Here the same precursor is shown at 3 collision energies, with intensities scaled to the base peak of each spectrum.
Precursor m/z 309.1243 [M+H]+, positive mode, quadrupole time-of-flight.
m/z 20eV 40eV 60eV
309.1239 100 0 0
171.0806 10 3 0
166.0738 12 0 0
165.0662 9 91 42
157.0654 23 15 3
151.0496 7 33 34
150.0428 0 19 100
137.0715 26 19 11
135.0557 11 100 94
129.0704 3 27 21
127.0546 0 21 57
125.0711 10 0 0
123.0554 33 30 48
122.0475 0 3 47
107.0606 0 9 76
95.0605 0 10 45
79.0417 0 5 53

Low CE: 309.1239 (C18H17N2O3+) most intense. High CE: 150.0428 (C7H6N2O2+) most intense.
FORMULA: C18H16N2O3
SMILES: COc1ncccc1NC(=O)COc1ccc2ccccc2c1
